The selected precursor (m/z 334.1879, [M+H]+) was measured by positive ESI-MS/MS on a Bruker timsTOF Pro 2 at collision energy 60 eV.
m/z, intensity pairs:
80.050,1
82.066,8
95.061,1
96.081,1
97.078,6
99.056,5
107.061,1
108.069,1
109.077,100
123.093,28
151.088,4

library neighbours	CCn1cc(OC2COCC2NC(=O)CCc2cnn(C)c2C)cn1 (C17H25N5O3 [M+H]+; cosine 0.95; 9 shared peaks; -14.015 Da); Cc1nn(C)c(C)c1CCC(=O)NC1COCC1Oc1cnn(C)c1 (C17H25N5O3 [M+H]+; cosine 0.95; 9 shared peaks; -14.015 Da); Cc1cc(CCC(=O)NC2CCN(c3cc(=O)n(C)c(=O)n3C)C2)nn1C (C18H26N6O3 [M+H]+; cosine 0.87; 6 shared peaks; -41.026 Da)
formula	C16H23N5O3
smiles	Cc1c(CCC(=O)NC2COCC2Oc2cnn(C)c2)cnn1C
name	3-(1,5-dimethyl-1H-pyrazol-4-yl)-N-[(3S,4S)-4-[(1-methyl-1H-pyrazol-4-yl)oxy]oxolan-3-yl]propanamide
